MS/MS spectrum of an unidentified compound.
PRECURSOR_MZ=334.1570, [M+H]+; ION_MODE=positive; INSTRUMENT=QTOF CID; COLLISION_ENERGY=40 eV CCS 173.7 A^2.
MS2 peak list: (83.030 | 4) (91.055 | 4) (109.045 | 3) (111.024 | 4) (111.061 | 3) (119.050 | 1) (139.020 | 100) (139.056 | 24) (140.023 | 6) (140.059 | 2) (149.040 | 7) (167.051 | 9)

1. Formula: C17H20FN3O3
2. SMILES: CCOc1c(F)cccc1C(=O)Nc1cc(C2CCOCC2)[nH]n1
